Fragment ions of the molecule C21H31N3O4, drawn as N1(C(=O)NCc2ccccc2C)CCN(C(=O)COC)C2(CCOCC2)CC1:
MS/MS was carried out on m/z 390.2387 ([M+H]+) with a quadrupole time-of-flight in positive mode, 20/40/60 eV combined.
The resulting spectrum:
mass         I(rel)       annotation
81.071       24           C6H9+
101.072      20           C4H9N2O+
105.071      196          C8H9+
116.072      1000         C5H10NO2+
122.097      35           C8H12N+
127.051      30           C5H7N2O2+
133.098      244
145.098      349          C6H13N2O2+
180.103      22           C10H14NO2+
243.171      720          C12H23N2O3+
280.166      98           C14H22N3O3+
390.240      198          C21H32N3O4+
CCS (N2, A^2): 186.2
